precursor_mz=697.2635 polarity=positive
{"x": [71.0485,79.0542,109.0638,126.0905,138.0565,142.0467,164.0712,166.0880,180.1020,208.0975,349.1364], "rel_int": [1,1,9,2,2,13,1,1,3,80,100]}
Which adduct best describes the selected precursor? [2M+H]+
Composition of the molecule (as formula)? C18H18F2N2O3
Structure, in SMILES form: C#CC(NC(=O)C1CC(=O)N(c2ccc(F)c(F)c2)C1)C1CCCO1
Instrument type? Bruker timsTOF Pro 2
Energy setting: 40 eV
CCS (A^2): 257.1
